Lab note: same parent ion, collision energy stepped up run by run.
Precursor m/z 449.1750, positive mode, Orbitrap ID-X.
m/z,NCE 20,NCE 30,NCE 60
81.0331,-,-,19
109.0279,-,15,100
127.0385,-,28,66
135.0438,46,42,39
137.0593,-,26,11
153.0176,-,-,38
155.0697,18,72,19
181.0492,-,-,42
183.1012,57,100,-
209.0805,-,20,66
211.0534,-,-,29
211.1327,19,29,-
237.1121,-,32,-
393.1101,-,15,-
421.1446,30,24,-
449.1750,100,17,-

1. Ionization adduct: [M+H]+
2. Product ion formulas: 421.1446 C20H25N2O6S+, 393.1101 C18H21N2O6S+, 237.1121 C13H17O4+, 211.1327 C12H19O3+, 211.0534 C9H11N2O2S+, 209.0805 C11H13O4+, 183.1012 C10H15O3+
3. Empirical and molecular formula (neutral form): C22H28N2O6S
4. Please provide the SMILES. CCOc1cc(C(=O)Nc2ccc(N3CCCS3(=O)=O)cc2)cc(OCC)c1OCC
